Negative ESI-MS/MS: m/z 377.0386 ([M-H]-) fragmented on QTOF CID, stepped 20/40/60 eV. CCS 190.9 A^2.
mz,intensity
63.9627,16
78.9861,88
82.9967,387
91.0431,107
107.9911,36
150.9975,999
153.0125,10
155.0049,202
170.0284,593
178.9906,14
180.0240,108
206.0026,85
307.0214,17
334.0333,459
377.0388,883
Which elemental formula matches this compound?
C15H14N4O4S2
Structure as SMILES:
c1(-c2nc(CNC(=O)Nc3cccc(S(C)(=O)=O)c3)no2)cccs1
